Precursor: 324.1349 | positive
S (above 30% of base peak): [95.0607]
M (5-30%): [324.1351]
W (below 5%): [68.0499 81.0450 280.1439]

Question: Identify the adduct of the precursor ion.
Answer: [M+H]+
Question: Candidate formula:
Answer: C18H17N3O3
Question: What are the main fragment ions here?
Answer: 95.0607 C5H7N2+
Question: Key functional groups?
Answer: ester, benzene ring, imidazole
Question: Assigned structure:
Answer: Cn1cncc1COC(=O)c1nc(-c2ccccc2)oc1C1CC1
Question: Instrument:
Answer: Bruker timsTOF Pro 2
Question: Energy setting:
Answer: stepped 20/40/60 eV
Question: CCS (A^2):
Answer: 188.1
